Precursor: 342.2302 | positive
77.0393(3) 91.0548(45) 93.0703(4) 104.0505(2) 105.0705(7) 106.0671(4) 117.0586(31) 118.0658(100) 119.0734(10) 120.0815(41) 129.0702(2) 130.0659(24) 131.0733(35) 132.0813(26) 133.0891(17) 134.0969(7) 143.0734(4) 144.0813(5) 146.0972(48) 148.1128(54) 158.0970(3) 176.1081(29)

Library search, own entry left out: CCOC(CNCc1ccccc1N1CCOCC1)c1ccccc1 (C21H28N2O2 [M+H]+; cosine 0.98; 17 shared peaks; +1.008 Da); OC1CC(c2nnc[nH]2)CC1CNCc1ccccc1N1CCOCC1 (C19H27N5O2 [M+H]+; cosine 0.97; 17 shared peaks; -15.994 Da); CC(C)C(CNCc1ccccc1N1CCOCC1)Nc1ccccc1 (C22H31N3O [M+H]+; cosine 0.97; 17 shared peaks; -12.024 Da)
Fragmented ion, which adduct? [M+H]+
Formulas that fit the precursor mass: C19H27N5O (+4.0 ppm), C15H33ClFN3O2 (-4.7 ppm), C16H33F2NO2S (+8.5 ppm), C11H26F3N9 (-10.0 ppm); 17 CHNOPSFCl formulas within 10 ppm
Give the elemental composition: C19H27N5O
Informative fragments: 91.0548 = benzyl/tropylium
Substructures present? secondary amine; aniline nitrogen; benzene ring; morpholine
What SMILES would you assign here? CCc1nc2n(n1)CC(NCc1ccccc1N1CCOCC1)CC2
Instrument: Bruker timsTOF Pro 2
Energy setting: 60 eV
CCS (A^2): 177.8
